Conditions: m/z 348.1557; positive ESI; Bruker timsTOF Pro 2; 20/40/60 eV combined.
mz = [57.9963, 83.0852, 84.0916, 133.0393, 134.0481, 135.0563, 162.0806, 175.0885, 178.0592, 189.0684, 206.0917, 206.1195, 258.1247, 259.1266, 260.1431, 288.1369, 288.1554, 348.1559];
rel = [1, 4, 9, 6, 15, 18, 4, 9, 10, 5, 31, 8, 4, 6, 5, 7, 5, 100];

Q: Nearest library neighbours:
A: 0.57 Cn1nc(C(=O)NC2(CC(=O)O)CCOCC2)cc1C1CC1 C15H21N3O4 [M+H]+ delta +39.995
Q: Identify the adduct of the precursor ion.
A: [M+H]+
Q: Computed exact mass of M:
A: 347.1481
Q: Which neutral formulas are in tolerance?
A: C17H21N3O5 (+0.9 ppm), C18H17N7O (-3.0 ppm), C12H21F4N3O4 (+4.6 ppm), C9H26ClN7O3S (-6.4 ppm), C10H21F4N7S (-8.9 ppm); 61 CHNOPSFCl formulas within 10 ppm
Q: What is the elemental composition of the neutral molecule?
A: C17H21N3O5
Q: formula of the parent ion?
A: C17H22N3O5+
Q: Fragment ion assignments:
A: 288.1369 C15H18N3O3+; 135.0563 C7H7N2O+; 134.0481 C7H6N2O+
Q: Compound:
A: 2-[4-(3-ethyl-2-oxo-2,3-dihydro-1H-1,3-benzodiazole-5-amido)oxan-4-yl]acetic acid
Q: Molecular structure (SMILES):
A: CCn1c(=O)[nH]c2ccc(C(=O)NC3(CC(=O)O)CCOCC3)cc21
